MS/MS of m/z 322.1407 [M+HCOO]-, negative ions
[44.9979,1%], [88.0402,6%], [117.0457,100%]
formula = C14H19N3O3
fragments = 117.0457 C7H5N2-; 88.0402 C3H6NO2-
groups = amide, alcohol, benzene ring, imidazole
smiles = CC(O)C(=O)NC(C)(CO)Cn1cnc2ccccc21
instrument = Orbitrap ID-X
collision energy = NCE 60
